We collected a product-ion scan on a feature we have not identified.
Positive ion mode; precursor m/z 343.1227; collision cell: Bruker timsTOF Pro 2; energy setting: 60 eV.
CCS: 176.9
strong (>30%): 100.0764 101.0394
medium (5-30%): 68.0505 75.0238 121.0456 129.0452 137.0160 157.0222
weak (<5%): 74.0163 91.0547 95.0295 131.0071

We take [M+H]+, so the intact neutral weighs 343.1227 - 1.0073 = 342.1154 Da.
Candidate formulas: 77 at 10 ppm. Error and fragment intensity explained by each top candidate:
C14H19FN4O3S -2.2 ppm, 100%
C16H20ClFN2O3 +2.3 ppm, 100%
C12H13F3N8O -3.0 ppm, 100%
C14H16F2N4O4 +4.3 ppm, 100%
Explained-intensity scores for C16H20ClFN2O3 and C12H13F3N8O are indistinguishable; the molecular formula is C16H20ClFN2O3 (+2.3 ppm, RDBE 7).
Peak-by-peak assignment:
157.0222 C8H7ClF+, loss of C8H14N2O3
121.0456 C8H6F+, loss of C8H15ClN2O3
100.0764 C5H10NO+, loss of C11H11ClFNO2
68.0505 C4H6N+, loss of C12H15ClFNO3
Compound: N1(C(C)=O)CC(OC)CC1C(=O)NC(C)c1ccc(F)cc1Cl; Formula: C16H20ClFN2O3
